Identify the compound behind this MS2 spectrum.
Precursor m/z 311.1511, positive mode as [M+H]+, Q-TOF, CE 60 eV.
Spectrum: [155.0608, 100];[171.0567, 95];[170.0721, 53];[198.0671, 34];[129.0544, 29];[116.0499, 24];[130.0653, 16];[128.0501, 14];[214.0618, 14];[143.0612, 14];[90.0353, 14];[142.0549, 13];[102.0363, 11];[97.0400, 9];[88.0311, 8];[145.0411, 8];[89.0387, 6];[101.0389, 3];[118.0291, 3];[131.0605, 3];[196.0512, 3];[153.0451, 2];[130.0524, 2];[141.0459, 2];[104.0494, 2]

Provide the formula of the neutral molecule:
C17H18N4O2
Groups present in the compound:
benzene ring, pyrimidine
Structure, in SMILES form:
CC(C)(C)Cc1nc(-c2ccc(Oc3ncccn3)cc2)no1
What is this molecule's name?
2-{4-[5-(2,2-dimethylpropyl)-1,2,4-oxadiazol-3-yl]phenoxy}pyrimidine
